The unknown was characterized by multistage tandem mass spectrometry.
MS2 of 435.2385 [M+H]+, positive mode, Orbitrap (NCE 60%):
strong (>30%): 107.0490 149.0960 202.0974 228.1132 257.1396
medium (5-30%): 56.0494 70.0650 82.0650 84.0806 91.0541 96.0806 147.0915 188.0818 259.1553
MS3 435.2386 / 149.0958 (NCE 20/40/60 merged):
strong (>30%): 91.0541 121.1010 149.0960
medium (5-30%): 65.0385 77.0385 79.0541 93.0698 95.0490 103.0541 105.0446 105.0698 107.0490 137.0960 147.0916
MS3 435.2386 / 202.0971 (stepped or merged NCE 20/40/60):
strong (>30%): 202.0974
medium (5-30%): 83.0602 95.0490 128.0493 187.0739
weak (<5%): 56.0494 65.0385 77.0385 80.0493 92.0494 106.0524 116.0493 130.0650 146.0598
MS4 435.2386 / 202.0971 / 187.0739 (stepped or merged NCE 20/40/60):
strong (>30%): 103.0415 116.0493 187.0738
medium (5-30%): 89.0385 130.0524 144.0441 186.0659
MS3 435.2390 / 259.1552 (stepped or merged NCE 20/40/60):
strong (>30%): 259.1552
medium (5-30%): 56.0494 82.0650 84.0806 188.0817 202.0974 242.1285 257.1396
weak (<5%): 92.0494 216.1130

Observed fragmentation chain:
C25H31N4O3+, minus C15H18N4O2 gives C10H13O+
C25H31N4O3+, minus C14H19NO2 gives C11H12N3O+, minus CH3 gives C10H9N3O+
C25H31N4O3+, minus C11H12O2 gives C14H19N4O+
What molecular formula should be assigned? C25H30N4O3. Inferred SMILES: CC(C)c1ccc(OCC(=O)N2CCC(c3nn(C)c(=O)n3-c3ccccc3)CC2)cc1.
